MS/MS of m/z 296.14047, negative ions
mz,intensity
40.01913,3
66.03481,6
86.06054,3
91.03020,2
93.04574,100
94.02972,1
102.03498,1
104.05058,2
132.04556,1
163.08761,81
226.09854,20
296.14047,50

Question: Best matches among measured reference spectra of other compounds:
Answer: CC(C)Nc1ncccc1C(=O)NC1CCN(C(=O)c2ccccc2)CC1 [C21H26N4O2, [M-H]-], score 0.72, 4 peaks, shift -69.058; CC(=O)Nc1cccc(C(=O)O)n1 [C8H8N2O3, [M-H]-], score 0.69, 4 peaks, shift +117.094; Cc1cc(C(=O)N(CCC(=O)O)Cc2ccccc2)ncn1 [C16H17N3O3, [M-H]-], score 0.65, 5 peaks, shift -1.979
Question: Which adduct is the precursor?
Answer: [M-H]-
Question: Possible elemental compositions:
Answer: C17H19N3O2 (+0.1 ppm), C8H21FN7O2P (-0.3 ppm), C12H22F3N3S (-3.1 ppm); 11 CHNOPSFCl formulas within 5 ppm
Question: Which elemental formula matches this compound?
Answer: C17H19N3O2
Question: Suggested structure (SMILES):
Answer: CC(C)C(=O)Nc1cc(C(=O)NCc2ccccc2)ccn1
Question: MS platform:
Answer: Orbitrap ID-X, MSn scans merged into one pseudo-MS2
Question: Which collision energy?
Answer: stepped or merged NCE 20/30/40/60
